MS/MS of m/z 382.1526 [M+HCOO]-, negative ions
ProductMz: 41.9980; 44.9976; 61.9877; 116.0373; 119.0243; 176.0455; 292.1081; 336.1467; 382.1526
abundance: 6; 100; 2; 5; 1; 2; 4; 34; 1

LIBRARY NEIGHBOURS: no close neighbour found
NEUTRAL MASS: 337.1539
FORMULA: C18H19N5O2
NEUTRAL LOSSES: CH2O2 (formic acid from the adduct) to 336.1467
DIAGNOSTIC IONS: 41.9980 = cyanate
SMILES: CC(C)(C)c1ccc(Oc2nnnn2-c2ccc(C(N)=O)cc2)cc1
INSTRUMENT: Orbitrap ID-X
COLLISION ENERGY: merged NCE 15/20/60
